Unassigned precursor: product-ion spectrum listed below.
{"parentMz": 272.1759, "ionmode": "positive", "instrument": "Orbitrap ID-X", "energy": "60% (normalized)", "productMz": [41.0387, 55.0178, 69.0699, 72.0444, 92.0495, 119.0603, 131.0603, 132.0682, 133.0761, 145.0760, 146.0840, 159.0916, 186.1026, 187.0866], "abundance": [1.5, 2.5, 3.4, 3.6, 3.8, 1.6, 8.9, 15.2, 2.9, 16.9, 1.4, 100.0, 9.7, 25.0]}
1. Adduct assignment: [M+H]+
2. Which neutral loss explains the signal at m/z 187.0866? C5H11N
3. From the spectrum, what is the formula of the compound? C16H21N3O
4. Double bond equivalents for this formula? 8
5. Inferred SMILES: O=C(CCCc1nc2ccccc2[nH]1)NC1CCCC1
